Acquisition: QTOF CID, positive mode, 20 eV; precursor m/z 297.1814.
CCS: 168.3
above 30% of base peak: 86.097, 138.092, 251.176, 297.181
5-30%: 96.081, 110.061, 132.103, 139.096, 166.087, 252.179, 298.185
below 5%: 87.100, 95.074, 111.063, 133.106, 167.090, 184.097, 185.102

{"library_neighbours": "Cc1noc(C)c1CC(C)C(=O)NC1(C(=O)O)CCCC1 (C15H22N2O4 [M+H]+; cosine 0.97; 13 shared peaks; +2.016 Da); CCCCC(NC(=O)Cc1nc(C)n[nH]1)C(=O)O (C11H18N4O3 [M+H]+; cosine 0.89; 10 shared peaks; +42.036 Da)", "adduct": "[M+H]+", "neutral_mass": "296.1736", "formula": "C15H24N2O4", "groups": "carboxylic acid, amide", "smiles": "CCC(C)C(NC(=O)C(C)Cc1c(C)noc1C)C(=O)O"}
